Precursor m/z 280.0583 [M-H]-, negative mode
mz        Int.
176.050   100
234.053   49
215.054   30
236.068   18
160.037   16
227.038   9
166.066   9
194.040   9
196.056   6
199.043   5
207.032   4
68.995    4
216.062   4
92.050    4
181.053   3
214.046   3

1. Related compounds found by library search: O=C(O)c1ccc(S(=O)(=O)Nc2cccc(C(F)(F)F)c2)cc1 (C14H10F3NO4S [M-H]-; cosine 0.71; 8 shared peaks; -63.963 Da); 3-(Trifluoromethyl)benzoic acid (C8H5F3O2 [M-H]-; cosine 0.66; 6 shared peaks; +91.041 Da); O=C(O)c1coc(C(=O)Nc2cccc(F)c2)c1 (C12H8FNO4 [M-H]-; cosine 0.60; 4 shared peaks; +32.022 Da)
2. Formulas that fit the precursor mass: C17H9F2NO (+1.3 ppm), C14H10F3NO2 (-2.8 ppm), C7H15F4N3S2 (+4.4 ppm); 17 CHNOPSFCl formulas within 5 ppm
3. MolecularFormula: C14H10F3NO2
4. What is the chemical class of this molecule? Benzenoids > Benzene and substituted derivatives > Benzoic acids and derivatives
5. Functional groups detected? carboxylic acid, aniline nitrogen, benzene ring, trifluoromethyl
6. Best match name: flufenamic acid
7. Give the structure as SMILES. O=C(O)c1ccccc1Nc1cccc(C(F)(F)F)c1
8. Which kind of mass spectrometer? Orbitrap ID-X
9. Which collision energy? NCE 60%
